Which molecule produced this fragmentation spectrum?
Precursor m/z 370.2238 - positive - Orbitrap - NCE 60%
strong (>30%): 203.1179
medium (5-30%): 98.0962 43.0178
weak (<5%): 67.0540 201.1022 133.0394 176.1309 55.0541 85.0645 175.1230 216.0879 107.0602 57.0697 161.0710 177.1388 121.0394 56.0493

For [M+H]+ the neutral molecule weighs 370.2238 - 1.0073 = 369.2165.
5 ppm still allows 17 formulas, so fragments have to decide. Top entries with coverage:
C20H27N5O2 +0.1 ppm, 100%
C17H28FN5O3 -3.0 ppm, 96%
C18H32N3O3P -4.3 ppm, 96%
Most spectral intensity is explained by C20H27N5O2; it sits at +0.1 ppm with RDBE 10.
Here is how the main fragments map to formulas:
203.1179 C12H15N2O+, loss of C8H13N3O
201.1022 C12H13N2O+, loss of C8H15N3O
98.0962 C6H12N+, loss of C14H16N4O2
67.0540 C5H7+, loss of C15H21N5O2
43.0178 C2H3O+, loss of C18H25N5O
Spectrum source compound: CC1CCN(c2ccc(C(=O)Nc3cnn(CC4CCCO4)c3)cn2)CC1, C20H27N5O2.
